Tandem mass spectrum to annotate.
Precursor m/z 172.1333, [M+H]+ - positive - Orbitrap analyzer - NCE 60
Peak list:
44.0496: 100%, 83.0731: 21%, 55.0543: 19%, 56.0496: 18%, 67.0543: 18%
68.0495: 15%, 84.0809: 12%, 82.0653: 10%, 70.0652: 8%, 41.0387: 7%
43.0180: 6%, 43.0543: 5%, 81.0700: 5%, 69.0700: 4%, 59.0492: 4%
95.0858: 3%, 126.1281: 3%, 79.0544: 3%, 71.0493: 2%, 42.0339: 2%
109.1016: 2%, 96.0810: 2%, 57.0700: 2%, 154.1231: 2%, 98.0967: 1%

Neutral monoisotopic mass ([M+H]+): 172.1333 - 1.0073 = 171.1260 Da
Only C9H17NO2 fits within 5 ppm (+0.6 ppm, RDBE 2).
Explained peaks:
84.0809 C5H10N+, loss of C4H8O2; tetrahydropyridinium (piperidine type)
83.0731 C5H9N+, loss of C4H9O2
68.0495 C4H6N+, loss of C5H12O2
67.0543 C5H7+, loss of C4H11NO2
56.0496 C3H6N+, loss of C6H12O2
55.0543 C4H7+, loss of C5H11NO2
44.0496 C2H6N+, loss of C7H12O2
Which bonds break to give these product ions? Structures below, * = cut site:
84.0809 *C1CCCNC1
83.0731 *C1CCCNC1
68.0495 *CCCNC*
Formula C9H17NO2 - structure CC(C)(C(=O)O)C1CCCNC1.
A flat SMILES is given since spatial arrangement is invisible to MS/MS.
